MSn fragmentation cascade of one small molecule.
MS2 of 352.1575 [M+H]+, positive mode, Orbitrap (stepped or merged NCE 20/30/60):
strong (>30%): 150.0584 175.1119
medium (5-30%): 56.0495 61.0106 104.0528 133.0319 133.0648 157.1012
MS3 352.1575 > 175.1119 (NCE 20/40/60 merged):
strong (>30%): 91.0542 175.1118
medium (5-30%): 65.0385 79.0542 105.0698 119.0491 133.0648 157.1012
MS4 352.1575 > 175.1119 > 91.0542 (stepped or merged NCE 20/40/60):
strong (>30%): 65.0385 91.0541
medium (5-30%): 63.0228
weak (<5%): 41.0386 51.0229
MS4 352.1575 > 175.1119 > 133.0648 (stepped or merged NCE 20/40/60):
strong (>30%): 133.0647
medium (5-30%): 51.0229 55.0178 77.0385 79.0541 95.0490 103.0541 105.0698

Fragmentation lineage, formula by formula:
C18H26NO4S+ -(C6H11NO3S)-> C12H15O+ -(C5H8O)-> C7H7+
C18H26NO4S+ -(C6H11NO3S)-> C12H15O+ -(C3H6)-> C9H9O+
- So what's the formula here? C18H25NO4S
- What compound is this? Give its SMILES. C(C(=O)NC(CCSC)C(=O)O)c1ccc2c(c1)CCC(C)(C)O2
